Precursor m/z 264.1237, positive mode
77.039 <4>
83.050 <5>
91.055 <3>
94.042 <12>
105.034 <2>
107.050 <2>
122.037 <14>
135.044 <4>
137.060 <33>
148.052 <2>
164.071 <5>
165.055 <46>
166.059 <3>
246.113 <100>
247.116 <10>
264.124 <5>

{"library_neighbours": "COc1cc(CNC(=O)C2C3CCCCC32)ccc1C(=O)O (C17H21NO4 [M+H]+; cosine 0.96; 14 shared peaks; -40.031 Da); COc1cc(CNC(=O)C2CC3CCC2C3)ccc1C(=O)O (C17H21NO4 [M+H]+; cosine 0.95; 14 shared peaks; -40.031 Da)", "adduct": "[M+H]+", "candidate_formulas": "C7H14F5N5 (-1.9 ppm), C14H17NO4 (+2.5 ppm), C15H13N5 (-2.6 ppm), C15H18FNS (+7.7 ppm); 15 CHNOPSFCl formulas within 10 ppm", "formula": "C14H17NO4", "groups": "carboxylic acid, amide, methoxy, benzene ring", "smiles": "COc1cc(CNC(=O)C2CC2C)ccc1C(=O)O", "instrument": "Bruker timsTOF Pro 2", "collision_energy": "stepped 20/40/60 eV", "ccs": "165.5"}
